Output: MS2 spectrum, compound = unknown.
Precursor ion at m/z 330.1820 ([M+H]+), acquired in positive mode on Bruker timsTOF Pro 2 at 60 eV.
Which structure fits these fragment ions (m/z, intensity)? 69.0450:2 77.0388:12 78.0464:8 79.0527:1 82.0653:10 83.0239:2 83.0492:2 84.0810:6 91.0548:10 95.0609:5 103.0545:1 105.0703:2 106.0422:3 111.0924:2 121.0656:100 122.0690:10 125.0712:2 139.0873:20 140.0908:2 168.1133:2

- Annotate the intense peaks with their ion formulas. 139.0873 C7H11N2O+; 121.0656 C8H9O+; 91.0548 C7H7+; 82.0653 C5H8N+; 77.0388 C6H5+
- Assignment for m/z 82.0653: C5H8N+
- Loss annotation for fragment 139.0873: C11H13NO2
- Which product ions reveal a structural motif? 121.0656 = methoxybenzyl; 91.0548 = benzyl/tropylium; 84.0810 = tetrahydropyridinium (piperidine type); 77.0388 = phenyl
- Best-fit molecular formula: C18H23N3O3
- What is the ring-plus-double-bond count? 9
- What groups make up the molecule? amide, methoxy, benzene ring, piperidine
- Compound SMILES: COc1ccc(CCC(=O)N2CCCC(c3nc(C)no3)C2)cc1
- What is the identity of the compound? 3-(4-methoxyphenyl)-1-[3-(3-methyl-1,2,4-oxadiazol-5-yl)piperidin-1-yl]propan-1-one
